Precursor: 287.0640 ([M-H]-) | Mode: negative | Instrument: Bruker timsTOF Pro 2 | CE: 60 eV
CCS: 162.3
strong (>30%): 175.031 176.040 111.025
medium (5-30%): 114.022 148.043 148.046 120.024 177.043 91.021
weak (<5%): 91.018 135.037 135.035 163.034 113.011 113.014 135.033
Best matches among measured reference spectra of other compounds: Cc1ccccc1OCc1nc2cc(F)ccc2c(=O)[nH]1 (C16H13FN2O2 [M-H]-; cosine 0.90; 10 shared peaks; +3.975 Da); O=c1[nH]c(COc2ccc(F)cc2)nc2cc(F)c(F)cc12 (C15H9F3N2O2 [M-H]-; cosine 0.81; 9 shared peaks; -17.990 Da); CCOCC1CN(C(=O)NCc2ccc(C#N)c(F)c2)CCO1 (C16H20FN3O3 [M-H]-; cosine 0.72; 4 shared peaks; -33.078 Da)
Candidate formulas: C15H10F2N2O2 (+0.8 ppm), C18H12N2S (-2.9 ppm), C10H19ClFO4P (+6.7 ppm), C9H13ClN6O3 (-8.6 ppm); 51 CHNOPSFCl formulas within 10 ppm
Formula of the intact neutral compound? C15H10F2N2O2
Can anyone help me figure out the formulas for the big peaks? 176.040 C9H5FN2O-; 175.031 C9H4FN2O-; 114.022 C7H2N2-; 111.025 C6H4FO-; 91.018 C6H3O-
Write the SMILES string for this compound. O=c1[nH]c(COc2ccc(F)cc2)nc2cc(F)ccc12
Molecule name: 7-fluoro-2-[(4-fluorophenoxy)methyl]-3,4-dihydroquinazolin-4-one
